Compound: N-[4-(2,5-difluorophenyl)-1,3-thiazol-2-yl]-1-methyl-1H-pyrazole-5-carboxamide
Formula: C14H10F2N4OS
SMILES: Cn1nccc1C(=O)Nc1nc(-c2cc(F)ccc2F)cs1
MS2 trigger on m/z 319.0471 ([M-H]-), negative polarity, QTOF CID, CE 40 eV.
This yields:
- Abundant (> 30 %): 149.0471
- Less abundant (5–30 %): 190.0007 [C9H3FN2S-],168.9928,319.0458 [C14H9F2N4OS-],299.0406 [C14H8FN4OS-]
- Low abundance (≤ 5 %): 81.0448 [C4H5N2-],256.0090,283.0087 [C13H4FN4OS-],216.9856 [C10H2FN2OS-]
Ion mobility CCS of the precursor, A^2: 181.8
